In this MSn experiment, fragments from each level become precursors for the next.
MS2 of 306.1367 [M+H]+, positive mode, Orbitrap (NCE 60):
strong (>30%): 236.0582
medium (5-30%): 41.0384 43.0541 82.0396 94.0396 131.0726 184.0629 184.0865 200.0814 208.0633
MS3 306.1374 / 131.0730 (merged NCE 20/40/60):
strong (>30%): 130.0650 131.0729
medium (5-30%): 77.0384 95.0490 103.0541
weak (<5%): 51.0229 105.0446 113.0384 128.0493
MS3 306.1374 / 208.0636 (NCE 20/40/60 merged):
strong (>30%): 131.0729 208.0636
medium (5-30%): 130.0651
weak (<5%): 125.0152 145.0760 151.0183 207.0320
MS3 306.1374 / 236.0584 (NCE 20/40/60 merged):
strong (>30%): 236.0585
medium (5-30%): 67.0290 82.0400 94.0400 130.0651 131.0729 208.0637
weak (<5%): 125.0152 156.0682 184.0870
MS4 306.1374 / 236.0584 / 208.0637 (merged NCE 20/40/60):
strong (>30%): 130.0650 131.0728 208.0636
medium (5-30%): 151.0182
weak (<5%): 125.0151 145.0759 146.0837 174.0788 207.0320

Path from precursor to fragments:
C16H21ClN3O+, minus C6H10O gives C10H11ClN3+
C16H21ClN3O+, minus C5H10 gives C11H11ClN3O+, minus CO gives C10H11ClN3+
- Assigned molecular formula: C16H20ClN3O
- In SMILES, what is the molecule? Cc1c(Cl)cccc1-n1ccnc(NCCC(C)C)c1=O
